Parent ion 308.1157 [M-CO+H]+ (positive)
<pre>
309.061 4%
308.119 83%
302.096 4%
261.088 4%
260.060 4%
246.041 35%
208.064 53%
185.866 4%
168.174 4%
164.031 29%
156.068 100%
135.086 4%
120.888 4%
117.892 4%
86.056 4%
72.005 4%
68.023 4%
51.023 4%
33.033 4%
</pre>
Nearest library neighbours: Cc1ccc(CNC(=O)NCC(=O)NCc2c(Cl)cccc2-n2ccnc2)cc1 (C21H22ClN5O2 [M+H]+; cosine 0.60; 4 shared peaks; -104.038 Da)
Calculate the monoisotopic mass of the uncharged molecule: 335.1037
Formula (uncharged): C16H18ClN3O3
Q: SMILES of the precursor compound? Clc1cccc(-n2ccnc2)c1CNC(=O)C1(OC)CCOC1
Instrument: Bruker timsTOF Pro 2
Energy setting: stepped 20/40/60 eV
Collision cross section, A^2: 163.9
